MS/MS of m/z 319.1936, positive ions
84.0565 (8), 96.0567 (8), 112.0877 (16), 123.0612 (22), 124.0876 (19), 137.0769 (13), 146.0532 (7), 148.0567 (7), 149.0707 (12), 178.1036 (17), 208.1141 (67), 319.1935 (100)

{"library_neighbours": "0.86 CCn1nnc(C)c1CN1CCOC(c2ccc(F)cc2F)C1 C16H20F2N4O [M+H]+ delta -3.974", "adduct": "[M+H]+", "candidate_formulas": "C17H23FN4O (+2.3 ppm), C11H25F3N4O3 (-4.9 ppm), C16H27FO5 (+6.5 ppm), C10H20F2N10 (+7.2 ppm), C14H27FN4OS (-8.3 ppm); 17 CHNOPSFCl formulas within 10 ppm", "formula": "C17H23FN4O", "smiles": "C(c1c(C)nnn1CC)N1CCOC(c2ccc(F)c(C)c2)C1", "instrument": "Bruker timsTOF Pro 2", "collision_energy": "20/40/60 eV combined", "ccs": "180.9"}
